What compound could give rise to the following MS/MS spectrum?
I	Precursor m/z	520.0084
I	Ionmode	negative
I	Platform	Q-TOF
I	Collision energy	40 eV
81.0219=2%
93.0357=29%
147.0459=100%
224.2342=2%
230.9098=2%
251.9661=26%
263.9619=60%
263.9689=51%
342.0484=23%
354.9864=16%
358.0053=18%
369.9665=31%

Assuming [M+HCOO]-, subtracting the adduct gives 520.0084 - 44.9982 = 475.0102 Da for the neutral.
Elemental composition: C21H18BrNO5S, +2.7 ppm, RDBE 13.
Fragment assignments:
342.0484 C18H17BrNO-, loss of C4H2O6S
147.0459 C9H7O2-, loss of C13H12BrNO5S
Observed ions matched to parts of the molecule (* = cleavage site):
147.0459 *c1cc2ccccc2oc1=O
The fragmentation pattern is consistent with O=C(c1cc2ccccc2oc1=O)N(Cc1cccc(Br)c1)C1CCS(=O)(=O)C1, formula C21H18BrNO5S.
